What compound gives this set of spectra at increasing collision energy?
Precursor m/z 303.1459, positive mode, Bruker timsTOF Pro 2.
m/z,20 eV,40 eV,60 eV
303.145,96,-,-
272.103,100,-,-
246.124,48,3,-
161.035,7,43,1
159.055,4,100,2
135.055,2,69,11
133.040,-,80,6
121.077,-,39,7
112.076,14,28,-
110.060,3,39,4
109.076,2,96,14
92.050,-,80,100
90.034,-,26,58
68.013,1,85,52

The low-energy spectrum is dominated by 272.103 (C14H14N3O3+), the high-energy spectrum by 92.050 (C6H6N+).
Adduct: [M+H]+
Fragments: 272.103 C14H14N3O3+, 246.124 C13H16N3O2+, 161.035 C8H5N2O2+, 159.055 C9H7N2O+, 135.055 C7H7N2O+, 133.040 C7H5N2O+, 121.077 C7H9N2+, 112.076 C6H10NO+
Formula: C15H18N4O3
Smiles: CNC(=O)Nc1cccc(NC(=O)c2cc(C(C)C)no2)c1
Name: N-{3-[(methylcarbamoyl)amino]phenyl}-3-(propan-2-yl)-1,2-oxazole-5-carboxamide
